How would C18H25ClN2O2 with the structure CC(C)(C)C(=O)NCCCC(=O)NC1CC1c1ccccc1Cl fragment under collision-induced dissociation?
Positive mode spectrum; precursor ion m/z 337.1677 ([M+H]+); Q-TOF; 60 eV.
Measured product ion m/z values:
86.061|97 (C4H8NO+)
89.039|2 (C7H5+)
115.055|89 (C9H7+)
116.062|100 (C9H8+)
125.016|8 (C7H6Cl+)
149.016|3 (C9H6Cl+)
151.032|20 (C9H8Cl+)
CCS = 188.8
